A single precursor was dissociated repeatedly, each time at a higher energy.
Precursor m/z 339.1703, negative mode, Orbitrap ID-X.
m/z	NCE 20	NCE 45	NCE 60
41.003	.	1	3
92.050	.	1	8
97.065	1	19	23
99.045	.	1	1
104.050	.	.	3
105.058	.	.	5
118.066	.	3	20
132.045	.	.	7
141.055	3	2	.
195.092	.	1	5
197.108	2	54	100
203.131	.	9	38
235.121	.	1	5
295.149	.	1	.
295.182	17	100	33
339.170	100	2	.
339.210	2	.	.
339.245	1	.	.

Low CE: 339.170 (C20H23N2O3-) most intense. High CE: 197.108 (C13H13N2-) most intense.
1. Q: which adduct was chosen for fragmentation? [M-H]-
2. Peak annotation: 295.182 C19H23N2O-; 203.131 C13H17NO-; 197.108 C13H13N2-; 118.066 C8H8N-; 97.065 C6H9O-
3. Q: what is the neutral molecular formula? C20H24N2O3
4. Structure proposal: CC(C)(CC(=O)O)CC(=O)Nc1cccc(CCc2ccncc2)c1
